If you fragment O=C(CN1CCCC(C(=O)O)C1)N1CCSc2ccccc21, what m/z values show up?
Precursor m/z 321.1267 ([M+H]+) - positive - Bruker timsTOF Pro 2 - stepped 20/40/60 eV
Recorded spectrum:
(84.081 2)[C5H10N+] (96.081 2)[C6H10N+] (99.045 14)[C5H7O2+] (124.076 5)[C7H10NO+] (142.087 100)[C7H12NO2+] (321.127 35)[C16H21N2O3S+]
CCS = 174.9
